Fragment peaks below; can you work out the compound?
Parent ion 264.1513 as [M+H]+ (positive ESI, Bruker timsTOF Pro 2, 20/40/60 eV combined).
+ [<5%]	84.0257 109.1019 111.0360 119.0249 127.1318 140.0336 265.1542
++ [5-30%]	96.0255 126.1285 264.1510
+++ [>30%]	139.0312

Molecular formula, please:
C14H18FN3O
Give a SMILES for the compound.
O=C(Nc1cncc(F)c1)N1CC2(CCCCC2)C1
